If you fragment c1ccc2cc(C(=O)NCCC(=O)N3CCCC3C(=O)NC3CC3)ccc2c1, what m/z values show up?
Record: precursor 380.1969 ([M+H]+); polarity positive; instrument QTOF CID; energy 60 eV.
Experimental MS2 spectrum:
70.065/242
124.076/27
127.055/659
155.050/999
Ion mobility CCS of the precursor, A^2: 194.0
